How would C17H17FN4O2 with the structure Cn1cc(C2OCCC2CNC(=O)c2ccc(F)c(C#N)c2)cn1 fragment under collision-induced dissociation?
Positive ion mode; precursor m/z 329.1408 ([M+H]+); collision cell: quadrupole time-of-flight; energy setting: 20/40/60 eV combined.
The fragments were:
83.0512 18 C5H7O+
95.0611 15
119.0624 4
120.0249 13 C7H3FN+
123.0922 7 C7H11N2+
134.0843 4 C8H10N2+
135.0922 12 C8H11N2+
137.1078 5 C8H13N2+
147.0923 10
148.0219 53 C8H3FNO+
153.1029 48
165.1031 100
Collision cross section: 185.9
